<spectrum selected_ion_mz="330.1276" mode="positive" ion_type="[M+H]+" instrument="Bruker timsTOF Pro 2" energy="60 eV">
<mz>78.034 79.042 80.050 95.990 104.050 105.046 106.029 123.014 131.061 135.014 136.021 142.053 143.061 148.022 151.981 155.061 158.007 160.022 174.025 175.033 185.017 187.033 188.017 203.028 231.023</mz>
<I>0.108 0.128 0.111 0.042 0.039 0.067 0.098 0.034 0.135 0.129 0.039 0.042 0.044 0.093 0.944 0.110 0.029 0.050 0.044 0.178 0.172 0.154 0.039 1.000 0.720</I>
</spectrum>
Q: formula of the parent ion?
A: C17H20N3O2S+
Q: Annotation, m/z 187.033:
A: C10H7N2S+
Q: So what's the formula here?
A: C17H19N3O2S
Q: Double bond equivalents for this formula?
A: 10
Q: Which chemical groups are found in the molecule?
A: amide, pyridine, thiophene
Q: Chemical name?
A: N-{2-[ethyl(2-methylprop-2-en-1-yl)carbamoyl]thiophen-3-yl}pyridine-4-carboxamide
Q: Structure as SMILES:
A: C=C(C)CN(CC)C(=O)c1sccc1NC(=O)c1ccncc1
